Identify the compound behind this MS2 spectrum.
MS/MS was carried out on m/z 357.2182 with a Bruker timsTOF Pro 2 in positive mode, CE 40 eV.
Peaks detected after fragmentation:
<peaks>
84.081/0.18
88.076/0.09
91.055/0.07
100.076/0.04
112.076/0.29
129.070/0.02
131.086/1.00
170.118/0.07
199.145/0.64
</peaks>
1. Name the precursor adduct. [M+H]+
2. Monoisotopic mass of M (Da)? 356.2100
3. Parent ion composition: C21H29N2O3+
4. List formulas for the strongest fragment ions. 199.145 C10H19N2O2+, 131.086 C10H11+, 112.076 C6H10NO+
5. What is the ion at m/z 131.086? C10H11+
6. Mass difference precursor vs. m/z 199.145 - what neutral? C11H10O
7. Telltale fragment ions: 100.076 = methylene-morpholinium; 91.055 = benzyl/tropylium; 84.081 = tetrahydropyridinium (piperidine type)
8. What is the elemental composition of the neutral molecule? C21H28N2O3
9. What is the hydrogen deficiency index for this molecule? 9
10. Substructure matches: amide; benzene ring; piperidine; morpholine
11. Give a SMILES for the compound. O=C(C1CCCN(C(=O)C2CCCc3ccccc32)C1)N1CCOCC1
